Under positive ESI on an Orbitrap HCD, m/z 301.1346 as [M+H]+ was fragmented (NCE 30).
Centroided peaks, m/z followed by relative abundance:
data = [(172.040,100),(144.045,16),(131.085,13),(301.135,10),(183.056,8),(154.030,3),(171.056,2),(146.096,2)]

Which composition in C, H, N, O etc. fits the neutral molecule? C17H17FN2O2. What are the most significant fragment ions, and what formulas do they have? 183.056 C8H8FN2O2+, 172.040 C10H6NO2+, 131.085 C10H11+. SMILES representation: COc1cnc(C(=O)N2CCC(c3ccccc3)C2)c(F)c1.
